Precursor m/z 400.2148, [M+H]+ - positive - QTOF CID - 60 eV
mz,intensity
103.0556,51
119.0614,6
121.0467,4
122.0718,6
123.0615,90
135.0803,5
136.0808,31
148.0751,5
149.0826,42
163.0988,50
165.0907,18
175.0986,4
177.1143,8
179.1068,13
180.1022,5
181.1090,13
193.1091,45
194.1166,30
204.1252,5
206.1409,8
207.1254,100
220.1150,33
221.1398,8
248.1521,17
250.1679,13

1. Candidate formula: C21H26FN5O2
2. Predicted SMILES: c1cccc(F)c1C(C)C(=O)N1CCN(c2cc(N3CCOCC3)ncn2)CC1
